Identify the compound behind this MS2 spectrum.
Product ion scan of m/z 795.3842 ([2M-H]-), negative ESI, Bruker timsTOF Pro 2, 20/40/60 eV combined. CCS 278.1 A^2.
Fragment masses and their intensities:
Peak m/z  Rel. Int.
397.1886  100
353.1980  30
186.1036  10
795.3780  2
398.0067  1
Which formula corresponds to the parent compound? C21H26N4O4. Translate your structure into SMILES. Cc1nn(C)c2nc(C3CC3)cc(C(=O)N3CC(C(=O)O)C(C4CCOC4)C3)c12.
